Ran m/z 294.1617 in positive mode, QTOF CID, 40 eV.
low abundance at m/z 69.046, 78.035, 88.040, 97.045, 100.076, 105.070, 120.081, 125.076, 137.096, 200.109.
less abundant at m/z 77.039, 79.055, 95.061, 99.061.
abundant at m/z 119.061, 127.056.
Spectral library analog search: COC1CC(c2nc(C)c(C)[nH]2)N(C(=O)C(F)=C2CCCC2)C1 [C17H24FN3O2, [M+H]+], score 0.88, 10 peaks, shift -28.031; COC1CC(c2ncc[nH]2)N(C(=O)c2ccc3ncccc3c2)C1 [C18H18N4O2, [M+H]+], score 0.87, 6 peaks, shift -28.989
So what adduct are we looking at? [M+H]+
Molecular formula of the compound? C15H20FN3O2
Write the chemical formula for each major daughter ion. 127.056 C7H8FO+; 119.061 C7H7N2+; 99.061 C6H8F+
Which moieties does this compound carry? amide, methoxy, pyrrolidine, imidazole
In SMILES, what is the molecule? COC1CC(c2ncc[nH]2)N(C(=O)C(F)=C2CCCC2)C1
